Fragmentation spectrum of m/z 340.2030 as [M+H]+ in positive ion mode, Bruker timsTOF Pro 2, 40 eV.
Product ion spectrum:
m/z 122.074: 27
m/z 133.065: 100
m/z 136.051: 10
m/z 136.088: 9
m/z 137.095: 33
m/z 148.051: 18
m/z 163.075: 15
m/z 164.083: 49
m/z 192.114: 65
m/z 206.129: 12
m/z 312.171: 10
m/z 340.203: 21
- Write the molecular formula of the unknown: C20H25N3O2
- Give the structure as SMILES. CCN(CC)c1ccc(NC(=O)CC2OCCc3ccccc32)cn1
